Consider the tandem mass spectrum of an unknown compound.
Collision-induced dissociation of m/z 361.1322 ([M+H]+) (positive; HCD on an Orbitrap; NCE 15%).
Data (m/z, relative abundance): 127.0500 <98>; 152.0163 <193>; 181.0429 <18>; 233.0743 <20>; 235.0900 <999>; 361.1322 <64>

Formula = C17H20N4O3S
Smiles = COc1cnc(OC2CCN(C(=O)c3cccnc3SC)CC2)nc1
